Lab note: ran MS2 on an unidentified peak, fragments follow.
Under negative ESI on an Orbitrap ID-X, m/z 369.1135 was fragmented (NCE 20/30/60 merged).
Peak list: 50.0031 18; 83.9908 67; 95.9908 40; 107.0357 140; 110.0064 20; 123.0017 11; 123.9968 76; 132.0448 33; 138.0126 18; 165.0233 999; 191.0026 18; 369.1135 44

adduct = [M-H]-
formula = C17H18N6O2S
smiles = CN(C)C(=O)Cc1ccccc1NC(=O)Nc1cn[nH]c1-c1nccs1
name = N,N-dimethyl-2-[2-({[3-(1,3-thiazol-2-yl)-1H-pyrazol-4-yl]carbamoyl}amino)phenyl]acetamide
